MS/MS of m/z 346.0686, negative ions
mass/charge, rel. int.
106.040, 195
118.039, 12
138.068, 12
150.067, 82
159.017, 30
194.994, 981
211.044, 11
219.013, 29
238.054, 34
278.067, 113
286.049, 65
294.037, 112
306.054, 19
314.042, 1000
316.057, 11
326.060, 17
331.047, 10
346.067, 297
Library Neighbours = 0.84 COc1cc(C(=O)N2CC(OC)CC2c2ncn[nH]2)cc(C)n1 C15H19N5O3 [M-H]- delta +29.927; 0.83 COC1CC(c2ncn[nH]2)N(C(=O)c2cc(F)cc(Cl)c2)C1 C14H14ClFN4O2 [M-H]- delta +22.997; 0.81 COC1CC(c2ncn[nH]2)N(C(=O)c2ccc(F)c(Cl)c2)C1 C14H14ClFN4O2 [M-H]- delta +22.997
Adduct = [M-H]-
Candidate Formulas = C13H13ClF3N5O (-0.6 ppm), C15H17Cl2F2N3 (-2.5 ppm), C10H23Cl2N5S2 (-3.8 ppm), C10H14ClF4N5O2 (-3.9 ppm); 99 CHNOPSFCl formulas within 10 ppm
Formula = C13H13ClF3N5O
Fragments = 314.042 C12H8ClF3N5-; 278.067 C12H7F3N5-; 194.994 C6H3ClF3N2-; 150.067 C7H8N3O-; 106.040 C5H4N3-
Groups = methoxy; pyridine; pyrrolidine; trifluoromethyl; aryl chloride
Smiles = COC1CC(c2ncn[nH]2)N(c2ncc(C(F)(F)F)cc2Cl)C1
Instrument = Bruker timsTOF Pro 2
Collision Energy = 20 eV
Ccs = 195.7
